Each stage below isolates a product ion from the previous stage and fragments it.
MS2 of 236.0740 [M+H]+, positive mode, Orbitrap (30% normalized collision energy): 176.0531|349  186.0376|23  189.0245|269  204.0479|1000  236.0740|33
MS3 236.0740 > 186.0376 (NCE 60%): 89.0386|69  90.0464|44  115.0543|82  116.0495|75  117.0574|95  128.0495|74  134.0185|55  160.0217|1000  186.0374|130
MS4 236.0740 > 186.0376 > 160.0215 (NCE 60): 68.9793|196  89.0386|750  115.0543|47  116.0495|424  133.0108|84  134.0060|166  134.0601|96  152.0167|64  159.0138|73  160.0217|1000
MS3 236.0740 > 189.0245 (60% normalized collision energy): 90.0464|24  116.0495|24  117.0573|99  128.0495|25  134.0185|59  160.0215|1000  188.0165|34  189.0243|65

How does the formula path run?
C12H14NO2S+ -(CH6O2)-> C11H8NS+ -(C2H2)-> C9H6NS+
C12H14NO2S+ -(C2H7O)-> C10H7NOS+
FORMULA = C12H13NO2S
SMILES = COC(=O)c1sccc1-n1c(C)ccc1C
